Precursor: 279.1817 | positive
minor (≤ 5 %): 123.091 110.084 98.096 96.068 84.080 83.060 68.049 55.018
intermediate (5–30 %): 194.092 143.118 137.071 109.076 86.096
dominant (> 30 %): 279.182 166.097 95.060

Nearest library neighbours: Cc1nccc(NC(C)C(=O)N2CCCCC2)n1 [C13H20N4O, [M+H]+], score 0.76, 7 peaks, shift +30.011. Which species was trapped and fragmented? [M+H]+. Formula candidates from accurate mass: C14H22N4O2 (+0.5 ppm), C14H30OS2 (+2.2 ppm), C9H23ClN8 (+3.6 ppm); 4 CHNOPSFCl formulas within 5 ppm. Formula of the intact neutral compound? C14H22N4O2. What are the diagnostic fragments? 84.080 = tetrahydropyridinium (piperidine type). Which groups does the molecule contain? amide; piperidine; imidazole. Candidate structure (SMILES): C1CCCCN1C(=O)CNC(=O)CCc1cncn1C. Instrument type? Orbitrap ID-X. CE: NCE 20/45/60 merged.
